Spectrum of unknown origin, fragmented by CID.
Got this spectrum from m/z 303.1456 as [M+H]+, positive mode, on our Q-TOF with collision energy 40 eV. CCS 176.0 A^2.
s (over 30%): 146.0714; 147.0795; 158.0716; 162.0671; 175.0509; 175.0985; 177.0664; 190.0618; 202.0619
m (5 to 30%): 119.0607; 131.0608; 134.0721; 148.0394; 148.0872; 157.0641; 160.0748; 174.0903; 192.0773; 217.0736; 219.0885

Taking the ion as [M+H]+, the neutral mass is 303.1456 - 1.0073 = 302.1383 Da.
Neutral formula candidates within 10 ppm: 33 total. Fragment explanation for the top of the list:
C15H18N4O3 +1.4 ppm, 100%
C13H20F2N4S +2.1 ppm, 55%
C9H19N8O2P +4.8 ppm, 75%
C13H15FN8 -6.8 ppm, 53%
C13H17F3N4O +9.5 ppm, 68%
With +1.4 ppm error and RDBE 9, C15H18N4O3 fits the fragments better than the alternatives.
Interpretation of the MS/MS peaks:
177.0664 C9H9N2O2+, loss of C6H10N2O
175.0509 C9H7N2O2+, loss of C6H12N2O
148.0394 C8H6NO2+, loss of C7H13N3O
134.0721 C7H8N3+, loss of C8H11NO3
131.0608 C8H7N2+, loss of C7H12N2O3
These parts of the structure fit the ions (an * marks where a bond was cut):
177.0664 *CNc1ccc2oc(=O)n(C)c2c1
175.0509 *CNc1ccc2oc(=O)n(C)c2c1
148.0394 *c1ccc2oc(=O)n(C)c2c1
We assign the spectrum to 5-{[(5-butyl-1,2,4-oxadiazol-3-yl)methyl]amino}-3-methyl-2,3-dihydro-1,3-benzoxazol-2-one, formula C15H18N4O3, SMILES CCCCc1nc(CNc2ccc3oc(=O)n(C)c3c2)no1.
